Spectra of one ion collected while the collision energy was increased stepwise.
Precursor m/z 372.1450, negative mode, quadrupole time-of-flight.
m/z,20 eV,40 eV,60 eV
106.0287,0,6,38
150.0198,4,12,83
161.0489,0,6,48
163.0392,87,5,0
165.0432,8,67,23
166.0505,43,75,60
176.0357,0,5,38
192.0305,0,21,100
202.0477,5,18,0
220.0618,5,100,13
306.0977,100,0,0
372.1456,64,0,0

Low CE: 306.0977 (C15H16NO6-) most intense. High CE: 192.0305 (C9H6NO4-) most intense.
ADDUCT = [M-H]-
FRAGMENTS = 306.0977 C15H16NO6-; 220.0618 C11H10NO4-; 192.0305 C9H6NO4-; 176.0357 C9H6NO3-; 166.0505 C8H8NO3-; 165.0432 C8H7NO3-; 163.0392 C9H7O3-; 161.0489 C9H7NO2-
FORMULA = C20H23NO6
SMILES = COC(=O)c1ccc(OC(C)C)c(NC(=O)C2C3C=CC(C3)C2C(=O)O)c1
NAME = 3-{[5-(methoxycarbonyl)-2-(propan-2-yloxy)phenyl]carbamoyl}bicyclo[2.2.1]hept-5-ene-2-carboxylic acid
